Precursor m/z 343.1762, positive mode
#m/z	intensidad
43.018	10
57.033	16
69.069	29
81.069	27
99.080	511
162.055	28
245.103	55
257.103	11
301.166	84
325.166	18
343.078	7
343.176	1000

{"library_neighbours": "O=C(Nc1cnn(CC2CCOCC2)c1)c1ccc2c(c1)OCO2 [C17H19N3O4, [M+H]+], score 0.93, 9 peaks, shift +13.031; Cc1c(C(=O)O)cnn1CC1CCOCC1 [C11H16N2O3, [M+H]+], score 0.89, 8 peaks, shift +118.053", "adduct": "[M+H]+", "neutral_mass": "342.1692", "candidate_formulas": "C18H22N4O3 (-0.8 ppm), C10H26N6O5S (+1.1 ppm), C13H31ClN4S2 (+3.1 ppm), C15H23FN4O4 (-4.1 ppm); 24 CHNOPSFCl formulas within 5 ppm", "formula": "C18H22N4O3", "smiles": "CC(=O)Nc1ccc(C(=O)Nc2cnn(CC3CCOCC3)c2)cc1", "instrument": "Orbitrap ID-X", "collision_energy": "NCE 20%"}
